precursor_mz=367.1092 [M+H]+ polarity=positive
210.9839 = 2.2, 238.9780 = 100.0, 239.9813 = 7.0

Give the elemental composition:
C17H20Cl2N4O
Which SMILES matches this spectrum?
CC(N)C1CCCN(C(=O)c2cnn(-c3ccc(Cl)cc3Cl)c2)C1
Instrument:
Bruker timsTOF Pro 2
Energy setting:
40 eV
Collision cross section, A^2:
190.8
